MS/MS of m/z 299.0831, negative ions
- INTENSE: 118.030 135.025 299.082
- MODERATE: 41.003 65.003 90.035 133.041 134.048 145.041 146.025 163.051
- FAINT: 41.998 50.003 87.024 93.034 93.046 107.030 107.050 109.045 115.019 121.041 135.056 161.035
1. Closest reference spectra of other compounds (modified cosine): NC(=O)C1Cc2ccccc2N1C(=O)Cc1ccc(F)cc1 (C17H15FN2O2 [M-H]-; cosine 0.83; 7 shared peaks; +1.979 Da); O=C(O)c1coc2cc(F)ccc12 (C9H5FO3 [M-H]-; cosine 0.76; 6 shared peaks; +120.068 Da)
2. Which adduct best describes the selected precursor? [M-H]-
3. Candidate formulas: C19H12N2O2 (+1.7 ppm), C16H13FN2O3 (-2.1 ppm), C9H13FN8OS (-4.4 ppm); 27 CHNOPSFCl formulas within 5 ppm
4. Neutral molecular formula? C16H13FN2O3
5. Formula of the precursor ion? C16H12FN2O3-
6. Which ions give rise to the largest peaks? 135.025 C8H4FO-; 118.030 C7H4NO-; 41.003 C2HO-
7. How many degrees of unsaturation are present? 11
8. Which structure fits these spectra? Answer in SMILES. O=C(Cc1ccc(F)cc1)NN=Cc1ccc2c(c1)OCO2
9. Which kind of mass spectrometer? Orbitrap ID-X, MSn scans merged into one pseudo-MS2
10. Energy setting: stepped or merged NCE 20/30/40/60
